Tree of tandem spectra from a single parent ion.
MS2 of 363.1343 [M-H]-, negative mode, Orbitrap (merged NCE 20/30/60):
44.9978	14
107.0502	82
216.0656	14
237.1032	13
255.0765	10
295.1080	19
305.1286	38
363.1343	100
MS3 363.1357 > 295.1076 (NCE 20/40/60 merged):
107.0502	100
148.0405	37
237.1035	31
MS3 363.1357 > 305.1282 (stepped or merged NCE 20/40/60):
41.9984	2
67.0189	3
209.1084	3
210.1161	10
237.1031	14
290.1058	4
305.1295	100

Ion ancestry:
C21H19N2O4- -(C4H4O)-> C17H15N2O3-
C21H19N2O4- -(C2H2O2)-> C19H17N2O2-
formula	C21H20N2O4
smiles	Cc1ccc(OCC(=O)Nc2ccc(NC(=O)c3ccco3)c(C)c2)cc1
